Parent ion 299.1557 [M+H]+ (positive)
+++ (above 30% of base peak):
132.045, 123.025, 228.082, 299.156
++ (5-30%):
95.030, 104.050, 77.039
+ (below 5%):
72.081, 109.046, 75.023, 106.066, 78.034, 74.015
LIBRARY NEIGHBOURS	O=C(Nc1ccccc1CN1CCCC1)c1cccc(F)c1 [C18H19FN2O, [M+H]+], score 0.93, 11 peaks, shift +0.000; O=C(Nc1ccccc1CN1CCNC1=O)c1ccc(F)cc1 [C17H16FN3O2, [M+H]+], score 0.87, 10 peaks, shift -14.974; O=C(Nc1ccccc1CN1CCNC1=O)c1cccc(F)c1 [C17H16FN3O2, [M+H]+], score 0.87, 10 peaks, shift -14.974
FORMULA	C18H19FN2O
FRAGMENTS	228.082 C14H11FNO+, 132.045 C8H6NO+, 123.025 C7H4FO+
SMILES	O=C(Nc1ccccc1CN1CCCC1)c1ccccc1F
NAME	2-fluoro-N-{2-[(pyrrolidin-1-yl)methyl]phenyl}benzamide
INSTRUMENT	Bruker timsTOF Pro 2
COLLISION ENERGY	stepped 20/40/60 eV
CCS	166.9
